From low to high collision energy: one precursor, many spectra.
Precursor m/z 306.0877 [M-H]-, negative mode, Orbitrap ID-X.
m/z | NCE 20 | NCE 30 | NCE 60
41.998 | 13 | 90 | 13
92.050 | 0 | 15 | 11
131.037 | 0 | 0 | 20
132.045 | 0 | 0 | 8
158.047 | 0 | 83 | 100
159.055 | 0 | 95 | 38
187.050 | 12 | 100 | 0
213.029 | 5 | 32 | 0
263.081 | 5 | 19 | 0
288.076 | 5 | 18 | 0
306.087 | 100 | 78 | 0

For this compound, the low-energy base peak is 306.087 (C17H12N3O3-) and the high-energy base peak is 158.047 (C9H6N2O-).
FORMULA	C17H13N3O3
SMILES	Nc1nc2cc3c(cc2cc1C(=O)Nc1ccccc1)OCO3
NAME	6-amino-N-phenyl[1,3]dioxolo[4,5-g]quinoline-7-carboxamide
